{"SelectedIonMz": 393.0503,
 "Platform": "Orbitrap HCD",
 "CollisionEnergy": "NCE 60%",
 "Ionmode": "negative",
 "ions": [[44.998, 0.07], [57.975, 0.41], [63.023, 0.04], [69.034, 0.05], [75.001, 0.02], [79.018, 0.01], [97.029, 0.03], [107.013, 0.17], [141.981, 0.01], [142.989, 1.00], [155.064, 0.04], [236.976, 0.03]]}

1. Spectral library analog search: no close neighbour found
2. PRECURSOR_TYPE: [M-H]-
3. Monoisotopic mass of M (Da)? 394.0576
4. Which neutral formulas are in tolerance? C10H21Cl2N4O6P (0.0 ppm), C18H19ClN2O2S2 (-0.2 ppm), C18H16ClF5S (-1.4 ppm), C13H8F2N8O5 (-2.5 ppm), C11H15F5N4O2S2 (+4.9 ppm); 117 CHNOPSFCl formulas within 5 ppm
5. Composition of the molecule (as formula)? C18H19ClN2O2S2
6. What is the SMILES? CC1(C)CC2(CC(c3cccs3)c3cc(Cl)c(O)cc3O2)NC(=S)N1
